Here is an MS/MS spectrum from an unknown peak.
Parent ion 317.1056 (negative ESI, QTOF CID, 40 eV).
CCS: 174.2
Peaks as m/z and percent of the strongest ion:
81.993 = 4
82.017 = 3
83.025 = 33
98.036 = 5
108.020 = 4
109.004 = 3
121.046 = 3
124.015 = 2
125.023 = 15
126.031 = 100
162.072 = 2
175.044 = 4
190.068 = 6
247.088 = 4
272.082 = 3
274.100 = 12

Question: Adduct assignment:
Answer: [M-H]-
Question: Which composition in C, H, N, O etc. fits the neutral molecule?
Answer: C15H15FN4O3
Question: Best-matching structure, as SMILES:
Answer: CC1c2ccc(F)cc2CCN1C(=O)c1[nH]c(=O)[nH]c(=O)c1N
Question: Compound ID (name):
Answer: 5-amino-6-(6-fluoro-1-methyl-1,2,3,4-tetrahydroisoquinoline-2-carbonyl)-1,2,3,4-tetrahydropyrimidine-2,4-dione
